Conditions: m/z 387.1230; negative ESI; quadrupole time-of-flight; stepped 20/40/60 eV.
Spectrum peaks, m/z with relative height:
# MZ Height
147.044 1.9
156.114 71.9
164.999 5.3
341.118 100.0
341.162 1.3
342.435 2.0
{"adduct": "[M+HCOO]-", "neutral_mass": "342.1259", "precursor_ion": "C16H21ClFN4O4-", "fragments": "341.118 C15H19ClFN4O2-; 156.114 C7H14N3O-", "neutral_losses": "CH2O2 (formic acid from the adduct) to 341.118", "formula": "C15H20ClFN4O2", "rdbe": "7", "groups": "urea; benzene ring; piperazine; aryl fluoride; aryl chloride", "name": "N4-[(4-chloro-2-fluorophenyl)methyl]-N1,N1-dimethylpiperazine-1,4-dicarboxamide", "smiles": "CN(C)C(=O)N1CCN(C(=O)NCc2ccc(Cl)cc2F)CC1"}
